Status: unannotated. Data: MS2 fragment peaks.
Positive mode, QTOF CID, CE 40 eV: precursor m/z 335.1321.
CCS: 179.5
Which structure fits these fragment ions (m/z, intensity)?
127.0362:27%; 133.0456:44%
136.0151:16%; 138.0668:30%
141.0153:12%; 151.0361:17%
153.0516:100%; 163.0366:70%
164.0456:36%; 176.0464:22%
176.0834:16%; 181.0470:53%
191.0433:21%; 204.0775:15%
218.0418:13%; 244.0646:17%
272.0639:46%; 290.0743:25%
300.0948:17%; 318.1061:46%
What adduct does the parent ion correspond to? [M+H]+
Neutral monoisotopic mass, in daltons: 334.1241
Which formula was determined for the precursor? C16H17F2N4O2+
MS2 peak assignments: 318.1061 C16H14F2N3O2+, 290.0743 C14H10F2N3O2+, 272.0639 C14H8F2N3O+, 181.0470 C10H7F2O+, 164.0456 C7H6N3O2+, 163.0366 C10H5F2+, 153.0516 C9H7F2+, 127.0362 C7H5F2+
m/z 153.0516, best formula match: C9H7F2+
Which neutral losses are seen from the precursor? H3N (ammonia) to 318.1061
Molecular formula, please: C16H16F2N4O2
RDBE: 10
Substructures: amide, benzene ring, pyrazole, aryl fluoride
Give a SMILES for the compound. CCn1cc(NC(=O)C2CC2c2ccc(F)cc2F)c(C(N)=O)n1
